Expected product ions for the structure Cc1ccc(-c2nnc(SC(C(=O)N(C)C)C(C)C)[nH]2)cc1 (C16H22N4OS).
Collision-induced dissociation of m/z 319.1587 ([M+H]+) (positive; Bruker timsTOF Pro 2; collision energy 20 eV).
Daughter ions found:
small peaks: 192.060. mid-size peaks: 319.160. big peaks: 246.107	274.101.
